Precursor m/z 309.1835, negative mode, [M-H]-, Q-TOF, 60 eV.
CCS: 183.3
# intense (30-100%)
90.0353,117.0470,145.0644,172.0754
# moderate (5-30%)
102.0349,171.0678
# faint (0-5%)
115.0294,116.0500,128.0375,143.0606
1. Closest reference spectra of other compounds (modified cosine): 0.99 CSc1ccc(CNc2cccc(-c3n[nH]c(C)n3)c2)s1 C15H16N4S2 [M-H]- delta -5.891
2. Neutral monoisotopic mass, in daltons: 310.1906
3. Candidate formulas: C14H31O5P (-0.4 ppm), C17H22N6 (+0.6 ppm), C13H30N2O4S (-6.0 ppm), C12H28FN4O2P (-8.4 ppm); 22 CHNOPSFCl formulas within 10 ppm
4. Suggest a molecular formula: C17H22N6
5. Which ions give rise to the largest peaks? 172.0754 C9H8N4-; 145.0644 C8H7N3-; 117.0470 C7H5N2-
6. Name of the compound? 3-(5-methyl-1H-1,2,4-triazol-3-yl)-N-{[1-methyl-3-(propan-2-yl)-1H-pyrazol-4-yl]methyl}aniline
7. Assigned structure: Cc1nc(-c2cccc(NCc3cn(C)nc3C(C)C)c2)n[nH]1
